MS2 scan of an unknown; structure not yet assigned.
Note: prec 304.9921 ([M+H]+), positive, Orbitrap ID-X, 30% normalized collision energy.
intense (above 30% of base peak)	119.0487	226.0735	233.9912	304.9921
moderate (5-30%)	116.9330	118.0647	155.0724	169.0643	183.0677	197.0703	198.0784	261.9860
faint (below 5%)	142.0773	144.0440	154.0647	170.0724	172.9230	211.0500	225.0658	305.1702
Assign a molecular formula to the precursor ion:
C13H10BrN2O2+
Dominant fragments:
226.0735 C13H10N2O2+, 225.0658 C13H9N2O2+, 211.0500 C12H7N2O2+, 198.0784 C12H10N2O+, 197.0703 C12H9N2O+, 116.9330 C3H2Br+
What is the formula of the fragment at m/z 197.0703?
C12H9N2O+
Which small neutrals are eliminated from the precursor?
Br (a bromine radical) to 226.0735; BrH (hydrogen bromide) to 225.0658
State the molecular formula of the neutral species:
C13H9BrN2O2
Structure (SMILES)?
Cc1ccc(-c2nnc(-c3ccc(Br)o3)o2)cc1
